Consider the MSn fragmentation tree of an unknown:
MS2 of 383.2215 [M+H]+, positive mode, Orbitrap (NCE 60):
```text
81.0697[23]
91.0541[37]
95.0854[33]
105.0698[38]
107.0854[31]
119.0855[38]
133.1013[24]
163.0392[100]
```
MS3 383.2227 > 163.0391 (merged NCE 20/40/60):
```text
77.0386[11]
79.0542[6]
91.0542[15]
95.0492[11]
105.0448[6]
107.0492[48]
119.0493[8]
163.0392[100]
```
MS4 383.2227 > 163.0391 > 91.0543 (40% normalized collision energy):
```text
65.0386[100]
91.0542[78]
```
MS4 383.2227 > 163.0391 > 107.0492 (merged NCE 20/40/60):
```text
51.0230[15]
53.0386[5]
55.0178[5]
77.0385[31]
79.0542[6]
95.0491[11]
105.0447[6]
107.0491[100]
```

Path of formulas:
C24H31O4+ -(C15H24O)-> C9H7O3+ -(C2O3)-> C7H7+
C24H31O4+ -(C15H24O)-> C9H7O3+ -(C2O2)-> C7H7O+
1. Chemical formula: C24H30O4
2. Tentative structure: C=C1CCC2C(C)(C)C(O)CCC2(C)C1COc1ccc2ccc(=O)oc2c1
3. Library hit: Gummosin
